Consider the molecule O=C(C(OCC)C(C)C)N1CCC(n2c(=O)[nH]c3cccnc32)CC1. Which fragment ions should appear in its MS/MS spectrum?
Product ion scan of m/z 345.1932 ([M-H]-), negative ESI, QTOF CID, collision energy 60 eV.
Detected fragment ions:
91.030   3,
107.025   7,
118.041   5 "C6H4N3-",
132.056   4 "C7H6N3-",
133.029   18,
134.036   100 "C6H4N3O-",
146.037   3 "C7H4N3O-",
146.072   4 "C8H8N3-",
160.051   17 "C8H6N3O-",
188.083   2 "C10H10N3O-",
215.094   3 "C11H11N4O-",
217.110   2 "C11H13N4O-",
273.099   3 "C13H13N4O3-"
Ion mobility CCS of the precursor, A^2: 189.2
